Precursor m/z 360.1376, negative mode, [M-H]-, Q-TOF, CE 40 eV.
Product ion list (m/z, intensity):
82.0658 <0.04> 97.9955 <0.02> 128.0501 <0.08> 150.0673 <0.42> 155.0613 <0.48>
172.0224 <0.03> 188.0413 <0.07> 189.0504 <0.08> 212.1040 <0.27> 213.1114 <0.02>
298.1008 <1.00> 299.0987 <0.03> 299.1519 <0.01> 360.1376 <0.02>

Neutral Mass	361.1460
Precursor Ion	C18H22N3O3S-
Fragments	298.1008 C16H16N3OS-, 189.0504 C10H9N2S-, 188.0413 C10H8N2S-
Formula	C18H23N3O3S
Rdbe	9
Groups	alcohol, urea, benzene ring, piperidine, thiazole
Smiles	O=C(Nc1ncc(Cc2ccccc2)s1)N1CCCC(OCCO)C1
